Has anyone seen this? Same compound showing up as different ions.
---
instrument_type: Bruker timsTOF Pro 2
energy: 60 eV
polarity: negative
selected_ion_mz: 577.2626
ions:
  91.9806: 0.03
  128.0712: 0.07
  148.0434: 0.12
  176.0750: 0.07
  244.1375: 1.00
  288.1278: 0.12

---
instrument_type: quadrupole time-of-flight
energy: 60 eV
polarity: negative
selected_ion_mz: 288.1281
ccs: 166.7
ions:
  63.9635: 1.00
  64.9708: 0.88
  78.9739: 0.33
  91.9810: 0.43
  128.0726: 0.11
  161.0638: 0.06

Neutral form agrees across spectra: 289.1349 from 577.2626 as [2M-H]-; 289.1354 from 288.1281 as [M-H]-.
Q: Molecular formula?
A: C13H23NO4S
Q: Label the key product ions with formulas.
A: from the [M-H]- precursor, 128.0726 C6H10NO2-; 91.9810 CH2NO2S-; 78.9739 HNO2S-; 64.9708 HO2S-; 63.9635 O2S-
Q: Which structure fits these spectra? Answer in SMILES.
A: CC1CN(S(=O)(=O)CC2CCCCC2)CC1C(=O)O
